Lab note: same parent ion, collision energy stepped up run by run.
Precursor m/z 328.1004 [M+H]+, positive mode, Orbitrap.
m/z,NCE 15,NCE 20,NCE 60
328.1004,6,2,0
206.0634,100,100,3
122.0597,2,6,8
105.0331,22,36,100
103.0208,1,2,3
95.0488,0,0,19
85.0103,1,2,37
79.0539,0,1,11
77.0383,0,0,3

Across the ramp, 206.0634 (C11H12NOS+) is the base peak at the low end and 105.0331 (C7H5O+) at the high end.
- What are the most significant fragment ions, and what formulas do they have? 206.0634 C11H12NOS+; 105.0331 C7H5O+; 95.0488 C6H7O+; 85.0103 C4H5S+; 79.0539 C6H7+
- What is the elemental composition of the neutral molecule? C18H17NO3S
- What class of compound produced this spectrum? Benzenoids / Benzene and substituted derivatives
- Translate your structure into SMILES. c1(C(=O)NC2CSCC2OC(=O)c2ccccc2)ccccc1
- Identify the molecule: 4-(benzoylamino)tetrahydro-3-thienyl benzoate
